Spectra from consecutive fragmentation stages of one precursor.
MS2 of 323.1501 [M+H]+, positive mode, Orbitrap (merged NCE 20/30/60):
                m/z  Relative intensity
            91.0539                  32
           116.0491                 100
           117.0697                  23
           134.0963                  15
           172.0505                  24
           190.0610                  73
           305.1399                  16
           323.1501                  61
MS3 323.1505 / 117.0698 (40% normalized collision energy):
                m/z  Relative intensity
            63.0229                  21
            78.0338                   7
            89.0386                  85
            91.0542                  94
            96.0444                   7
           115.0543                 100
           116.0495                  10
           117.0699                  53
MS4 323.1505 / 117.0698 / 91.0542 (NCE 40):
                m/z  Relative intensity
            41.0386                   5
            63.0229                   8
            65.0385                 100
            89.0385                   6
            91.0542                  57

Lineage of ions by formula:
C18H19N4O2+, minus C9H10N4O2 gives C9H9+, minus C2H2 gives C7H7+
Chemical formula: C18H18N4O2. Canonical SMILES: O=C(NC(CO)Cc1ccccc1)c1cc(-c2ccccn2)n[nH]1.
